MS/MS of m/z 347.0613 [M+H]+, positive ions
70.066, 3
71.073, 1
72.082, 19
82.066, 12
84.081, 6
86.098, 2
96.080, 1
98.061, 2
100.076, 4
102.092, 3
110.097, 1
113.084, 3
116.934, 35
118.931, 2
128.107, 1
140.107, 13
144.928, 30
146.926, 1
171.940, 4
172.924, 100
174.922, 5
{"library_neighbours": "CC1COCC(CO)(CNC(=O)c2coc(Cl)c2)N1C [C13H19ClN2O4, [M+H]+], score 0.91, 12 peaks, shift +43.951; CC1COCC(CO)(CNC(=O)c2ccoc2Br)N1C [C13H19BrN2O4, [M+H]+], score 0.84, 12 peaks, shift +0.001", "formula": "C13H19BrN2O4", "fragments": "172.924 C5H2BrO2+; 171.940 C5H3BrNO+; 144.928 C4H2BrO+; 140.107 C8H14NO+; 116.934 C3H2Br+; 84.081 C5H10N+; 82.066 C5H8N+; 72.082 C4H10N+", "smiles": "CC1COCC(CO)(CNC(=O)c2coc(Br)c2)N1C", "instrument": "Bruker timsTOF Pro 2", "collision_energy": "60 eV"}
